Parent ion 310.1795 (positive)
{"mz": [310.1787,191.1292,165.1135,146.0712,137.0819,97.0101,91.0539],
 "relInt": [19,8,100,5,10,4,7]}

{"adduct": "[M+H]+", "formula": "C20H23NO2", "diagnostic_ions": "91.0539 = benzyl/tropylium", "rdbe": "10", "name": "N-[cyclopentyl(phenyl)methyl]-3-methoxybenzamide", "smiles": "COc1cccc(C(=O)NC(c2ccccc2)C2CCCC2)c1", "instrument": "Orbitrap ID-X", "collision_energy": "NCE 45%"}
